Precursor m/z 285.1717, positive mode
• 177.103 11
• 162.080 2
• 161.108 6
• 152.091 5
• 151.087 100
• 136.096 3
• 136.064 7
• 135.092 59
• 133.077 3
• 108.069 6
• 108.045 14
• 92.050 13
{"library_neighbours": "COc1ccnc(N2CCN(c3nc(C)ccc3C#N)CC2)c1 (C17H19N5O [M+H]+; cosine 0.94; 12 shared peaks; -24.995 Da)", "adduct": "[M+H]+", "neutral_mass": "284.1637", "formula": "C16H20N4O", "fragments": "151.087 C8H11N2O+, 135.092 C8H11N2+, 108.045 C6H6NO+", "rdbe": "9", "smiles": "COc1ccnc(N2CCN(c3cccc(C)n3)CC2)c1", "instrument": "Bruker timsTOF Pro 2", "collision_energy": "40 eV", "ccs": "169.7"}
